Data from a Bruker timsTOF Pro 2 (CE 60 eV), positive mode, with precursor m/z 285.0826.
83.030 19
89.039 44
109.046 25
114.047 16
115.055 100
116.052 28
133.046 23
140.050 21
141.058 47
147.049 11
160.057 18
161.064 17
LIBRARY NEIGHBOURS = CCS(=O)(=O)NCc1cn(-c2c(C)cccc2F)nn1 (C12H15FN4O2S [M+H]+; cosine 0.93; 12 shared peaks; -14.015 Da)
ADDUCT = [M+H]+
NEUTRAL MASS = 284.0743
FORMULA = C11H13FN4O2S
DIAGNOSTIC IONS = 109.046 = fluorobenzyl
SMILES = Cc1cccc(F)c1-n1cc(CNS(C)(=O)=O)nn1
